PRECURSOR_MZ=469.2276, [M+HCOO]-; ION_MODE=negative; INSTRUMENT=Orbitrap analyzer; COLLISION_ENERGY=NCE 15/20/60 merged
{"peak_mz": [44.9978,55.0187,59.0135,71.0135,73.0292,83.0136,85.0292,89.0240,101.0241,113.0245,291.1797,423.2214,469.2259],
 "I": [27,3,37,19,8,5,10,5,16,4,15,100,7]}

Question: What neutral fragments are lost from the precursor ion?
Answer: CH2O2 (formic acid from the adduct) to 423.2214
Question: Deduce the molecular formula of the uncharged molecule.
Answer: C19H36O10
Question: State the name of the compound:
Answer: (2R,3R,4S,5S,6R)-2-octoxy-6-[[(2S,3R,4S,5R)-3,4,5-trihydroxyoxan-2-yl]oxymethyl]oxane-3,4,5-triol
Question: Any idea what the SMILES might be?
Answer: CCCCCCCCOC1OC(COC2OCC(O)C(O)C2O)C(O)C(O)C1O
Question: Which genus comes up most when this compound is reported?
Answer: Rhodiola
